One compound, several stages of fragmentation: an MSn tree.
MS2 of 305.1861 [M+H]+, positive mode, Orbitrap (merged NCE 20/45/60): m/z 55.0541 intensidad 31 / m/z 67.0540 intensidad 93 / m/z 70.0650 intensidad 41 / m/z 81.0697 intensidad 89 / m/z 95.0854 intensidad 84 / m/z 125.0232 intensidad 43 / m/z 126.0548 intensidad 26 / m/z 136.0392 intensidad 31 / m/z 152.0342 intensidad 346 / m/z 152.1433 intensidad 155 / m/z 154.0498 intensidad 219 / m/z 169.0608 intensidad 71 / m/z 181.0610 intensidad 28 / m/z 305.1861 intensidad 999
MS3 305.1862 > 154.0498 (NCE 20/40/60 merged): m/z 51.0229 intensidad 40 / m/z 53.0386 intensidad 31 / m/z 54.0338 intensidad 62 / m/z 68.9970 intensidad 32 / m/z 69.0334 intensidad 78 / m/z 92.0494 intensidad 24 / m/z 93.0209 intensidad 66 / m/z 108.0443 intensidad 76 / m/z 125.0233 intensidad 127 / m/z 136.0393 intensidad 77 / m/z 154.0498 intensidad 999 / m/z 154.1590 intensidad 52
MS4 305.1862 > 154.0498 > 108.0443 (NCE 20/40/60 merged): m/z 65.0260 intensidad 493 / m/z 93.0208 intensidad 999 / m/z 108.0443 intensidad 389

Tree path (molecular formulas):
C17H25N2O3+ -(C10H17N)-> C7H8NO3+ -(CH2O2)-> C6H6NO+
formula: C17H24N2O3
smiles: c1[nH]c(=O)cc(OC)c1C(=O)N1CCCC1C1CCCCC1
